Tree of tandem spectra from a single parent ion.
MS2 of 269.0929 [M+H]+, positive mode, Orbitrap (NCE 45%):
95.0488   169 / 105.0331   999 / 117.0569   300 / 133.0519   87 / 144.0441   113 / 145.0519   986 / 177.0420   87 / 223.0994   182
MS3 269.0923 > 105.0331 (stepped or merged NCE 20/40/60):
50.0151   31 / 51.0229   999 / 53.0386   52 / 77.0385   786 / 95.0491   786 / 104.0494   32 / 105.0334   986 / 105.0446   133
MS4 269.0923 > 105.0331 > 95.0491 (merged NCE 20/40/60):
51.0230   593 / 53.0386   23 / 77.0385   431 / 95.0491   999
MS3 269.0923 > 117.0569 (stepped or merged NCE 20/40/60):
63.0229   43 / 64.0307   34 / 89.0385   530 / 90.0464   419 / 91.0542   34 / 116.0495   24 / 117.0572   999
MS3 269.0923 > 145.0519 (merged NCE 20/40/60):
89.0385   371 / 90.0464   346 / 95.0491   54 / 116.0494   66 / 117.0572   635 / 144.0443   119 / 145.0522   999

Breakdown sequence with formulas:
C15H13N2O3+ -(C8H8N2O2)-> C7H5O+
C15H13N2O3+ -(C7H6NO3)-> C8H7N+
C15H13N2O3+ -(C6H6NO2)-> C9H7NO+
Question: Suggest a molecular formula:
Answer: C15H12N2O3
Question: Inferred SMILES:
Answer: O=C(C=CNc1cccc([N+](=O)[O-])c1)c1ccccc1
